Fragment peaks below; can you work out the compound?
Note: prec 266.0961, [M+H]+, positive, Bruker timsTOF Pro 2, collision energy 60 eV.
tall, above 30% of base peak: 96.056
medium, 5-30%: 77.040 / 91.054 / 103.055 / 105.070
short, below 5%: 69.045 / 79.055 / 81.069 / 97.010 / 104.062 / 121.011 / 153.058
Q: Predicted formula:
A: C12H15N3O2S
Q: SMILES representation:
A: Cc1ccc(S(=O)(=O)Cc2cnn(C)n2)cc1C
